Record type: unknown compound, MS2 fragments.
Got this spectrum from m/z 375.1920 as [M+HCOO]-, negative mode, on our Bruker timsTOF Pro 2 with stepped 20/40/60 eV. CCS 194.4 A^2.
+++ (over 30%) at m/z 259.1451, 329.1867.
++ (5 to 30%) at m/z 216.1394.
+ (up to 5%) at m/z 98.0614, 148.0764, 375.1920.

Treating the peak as [M+HCOO]- leaves a neutral of 375.1920 - 44.9982 = 330.1938 Da.
Accurate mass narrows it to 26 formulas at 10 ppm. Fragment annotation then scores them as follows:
C13H27N6O2P +1.5 ppm, 100%
C19H26N2O3 -1.7 ppm, 100%
C15H22N8O +6.5 ppm, 100%
C17H23FN6 -9.2 ppm, 100%
C20H24F2N2 +9.2 ppm, 100%
The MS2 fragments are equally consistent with C19H26N2O3 and with C15H22N8O; C19H26N2O3 is the formula (-1.7 ppm, RDBE 8).
Fragment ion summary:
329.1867 C19H25N2O3-, loss of formic acid from the adduct (CH2O2)
259.1451 C15H19N2O2-, loss of C5H8O3
216.1394 C14H18NO-, loss of C6H9NO4
148.0764 C9H10NO-, loss of C11H17NO4
Parts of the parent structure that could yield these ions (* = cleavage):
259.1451 *NC(=O)C1CCCN(C(=O)c2cc(C)cc(C)c2)C1
216.1394 *C1CCCN(C(=O)c2cc(C)cc(C)c2)C1
148.0764 *N(*)C(=O)c1cc(C)cc(C)c1
Record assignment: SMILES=Cc1cc(C)cc(C(=O)N2CCCC(C(=O)NC3CC(O)C3)C2)c1; formula=C19H26N2O3
